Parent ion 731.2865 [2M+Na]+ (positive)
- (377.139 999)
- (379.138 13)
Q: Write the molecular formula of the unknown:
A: C19H19FN4O2
Q: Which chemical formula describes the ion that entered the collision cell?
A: C38H38F2N8NaO4+
Q: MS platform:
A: Bruker timsTOF Pro 2
Q: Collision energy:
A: 40 eV
Q: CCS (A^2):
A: 263.1
